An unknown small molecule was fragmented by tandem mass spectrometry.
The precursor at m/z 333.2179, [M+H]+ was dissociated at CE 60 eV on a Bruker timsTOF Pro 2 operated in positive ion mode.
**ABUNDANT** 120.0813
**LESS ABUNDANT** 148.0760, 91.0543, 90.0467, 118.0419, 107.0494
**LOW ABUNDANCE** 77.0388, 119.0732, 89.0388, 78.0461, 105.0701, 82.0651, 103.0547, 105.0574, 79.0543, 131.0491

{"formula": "C19H28N2O3", "smiles": "CNC(=O)c1ccc(CN2CCC(OCC3CCCO3)CC2)cc1", "name": "N-methyl-4-({4-[(oxolan-2-yl)methoxy]piperidin-1-yl}methyl)benzamide"}
